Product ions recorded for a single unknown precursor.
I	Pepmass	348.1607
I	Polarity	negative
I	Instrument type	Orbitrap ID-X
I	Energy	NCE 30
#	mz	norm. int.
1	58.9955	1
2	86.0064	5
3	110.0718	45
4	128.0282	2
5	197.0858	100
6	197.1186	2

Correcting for [M-H]-, the parent compound comes out at 348.1607 + 1.0073 = 349.1680 Da.
Formula: C15H23N7OS, -1.4 ppm, RDBE 8 (one of 23 candidates at 5 ppm).
Explained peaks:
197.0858 C8H13N4S-, loss of C7H9N3O
110.0718 C5H8N3-, loss of C10H14N4OS
Final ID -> CCc1nsc(N2CCN(C(=O)Nc3cn(C)nc3CC)CC2)n1 | C15H23N7OS
